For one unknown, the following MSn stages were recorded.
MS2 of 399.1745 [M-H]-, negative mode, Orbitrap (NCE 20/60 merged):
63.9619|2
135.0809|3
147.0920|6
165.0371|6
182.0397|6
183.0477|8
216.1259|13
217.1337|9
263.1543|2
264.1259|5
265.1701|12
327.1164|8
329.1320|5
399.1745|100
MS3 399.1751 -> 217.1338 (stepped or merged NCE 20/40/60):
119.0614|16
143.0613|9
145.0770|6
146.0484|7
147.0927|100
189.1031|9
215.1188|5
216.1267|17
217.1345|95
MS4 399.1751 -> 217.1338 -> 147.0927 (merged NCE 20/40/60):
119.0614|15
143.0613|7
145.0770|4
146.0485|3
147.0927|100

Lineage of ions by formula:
C22H27N2O3S- -(C9H10O2S)-> C13H17N2O- -(C4H6O)-> C9H11N2-
Formula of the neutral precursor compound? C22H28N2O3S
Structure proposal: S(=O)(=O)(Nc1ccc2c(c1)N(C(=O)C(C)C)CCC2)c1cc(C)c(C)cc1C
